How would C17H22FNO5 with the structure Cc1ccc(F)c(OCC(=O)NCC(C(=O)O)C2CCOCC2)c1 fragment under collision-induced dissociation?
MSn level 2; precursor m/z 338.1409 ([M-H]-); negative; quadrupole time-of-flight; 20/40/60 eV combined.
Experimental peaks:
[338.141] 100, [182.062] 23, [172.097] 4, [162.056] 12, [134.061] 9, [132.045] 9, [125.042] 37, [124.056] 59, [106.066] 4
CCS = 178.3
